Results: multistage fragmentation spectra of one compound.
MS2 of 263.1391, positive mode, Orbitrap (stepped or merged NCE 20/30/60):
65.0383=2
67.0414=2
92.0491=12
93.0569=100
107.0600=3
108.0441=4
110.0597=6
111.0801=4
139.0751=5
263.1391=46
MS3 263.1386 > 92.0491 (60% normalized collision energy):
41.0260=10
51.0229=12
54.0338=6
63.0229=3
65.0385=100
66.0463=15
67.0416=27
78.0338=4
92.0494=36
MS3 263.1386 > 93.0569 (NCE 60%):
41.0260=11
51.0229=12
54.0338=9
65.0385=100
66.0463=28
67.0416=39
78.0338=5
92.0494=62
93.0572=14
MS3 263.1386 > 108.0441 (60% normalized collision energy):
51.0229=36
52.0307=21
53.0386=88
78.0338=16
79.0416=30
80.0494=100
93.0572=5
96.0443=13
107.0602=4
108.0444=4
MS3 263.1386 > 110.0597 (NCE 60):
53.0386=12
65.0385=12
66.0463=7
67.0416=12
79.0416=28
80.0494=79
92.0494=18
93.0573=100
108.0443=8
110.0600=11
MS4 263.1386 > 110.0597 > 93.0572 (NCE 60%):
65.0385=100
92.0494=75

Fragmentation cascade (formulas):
C14H19N2O3+ -(C8H13NO3)-> C6H6N+
C14H19N2O3+ -(C8H12NO3)-> C6H7N+
C14H19N2O3+ -(C8H13NO2)-> C6H6NO+
C14H19N2O3+ -(C8H11NO2)-> C6H8NO+ -(HO)-> C6H7N+
ADDUCT: [M+H]+
FORMULA: C14H18N2O3
SMILES: O=C(NOCc1cccnc1)C12CCCC1OCC2
